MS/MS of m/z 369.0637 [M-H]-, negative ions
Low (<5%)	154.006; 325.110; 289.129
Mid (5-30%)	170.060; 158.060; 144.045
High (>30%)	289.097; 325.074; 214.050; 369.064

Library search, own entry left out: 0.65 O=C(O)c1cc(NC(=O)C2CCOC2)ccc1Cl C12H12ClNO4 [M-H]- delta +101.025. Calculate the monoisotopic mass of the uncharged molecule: 370.0720. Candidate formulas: C9H21ClFN2O8P (+0.5 ppm), C9H13ClF2N8O4 (-1.8 ppm), C23H9F3N2 (-2.2 ppm), C19H15ClN2O4 (-2.9 ppm), C9H16Cl2F4N6O (+3.0 ppm); 82 CHNOPSFCl formulas within 5 ppm. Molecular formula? C19H15ClN2O4. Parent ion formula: C19H14ClN2O4-. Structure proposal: c1(=O)cc(CC(NC(=O)c2ccccc2Cl)C(=O)O)c2ccccc2[nH]1. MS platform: Orbitrap ID-X. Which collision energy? NCE 15%.
